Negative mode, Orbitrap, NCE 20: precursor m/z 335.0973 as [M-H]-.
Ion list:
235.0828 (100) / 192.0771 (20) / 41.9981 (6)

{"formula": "C12H15F3N4O4", "diagnostic_ions": "41.9981 = cyanate", "smiles": "Cn1c(=O)cc(N2CCC(NC(=O)OCC(F)(F)F)C2)[nH]c1=O"}
